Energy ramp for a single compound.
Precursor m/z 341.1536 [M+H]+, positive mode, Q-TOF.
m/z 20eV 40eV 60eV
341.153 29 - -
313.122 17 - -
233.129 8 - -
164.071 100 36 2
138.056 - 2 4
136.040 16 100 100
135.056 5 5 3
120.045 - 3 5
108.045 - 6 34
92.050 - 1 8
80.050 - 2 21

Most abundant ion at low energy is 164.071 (C9H10NO2+); at high energy it is 136.040 (C7H6NO2+).
1. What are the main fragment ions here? 313.122 C14H21N2O4S+, 164.071 C9H10NO2+, 136.040 C7H6NO2+, 108.045 C6H6NO+, 80.050 C5H6N+
2. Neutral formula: C16H24N2O4S
3. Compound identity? 2-ethoxy-N-[(1R,2R)-2-methanesulfonylcyclohexyl]-6-methylpyridine-3-carboxamide
4. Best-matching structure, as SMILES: CCOc1nc(C)ccc1C(=O)NC1CCCCC1S(C)(=O)=O
